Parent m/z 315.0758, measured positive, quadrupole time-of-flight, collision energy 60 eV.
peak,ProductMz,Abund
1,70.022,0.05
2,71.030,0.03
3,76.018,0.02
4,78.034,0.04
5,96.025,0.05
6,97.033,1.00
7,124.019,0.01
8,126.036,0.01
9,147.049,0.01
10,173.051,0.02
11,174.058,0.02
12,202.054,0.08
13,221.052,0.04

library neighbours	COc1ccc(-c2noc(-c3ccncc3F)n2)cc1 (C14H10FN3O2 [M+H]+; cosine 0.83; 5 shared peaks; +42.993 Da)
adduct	[M+H]+
formula	C14H10F4N2O2
fragments	221.052 C11H7F2N2O+; 202.054 C11H7FN2O+; 97.033 C5H4FN+; 96.025 C5H3FN+; 78.034 C5H4N+
smiles	O=C(Nc1ccc(F)cc1OCC(F)F)c1ccncc1F
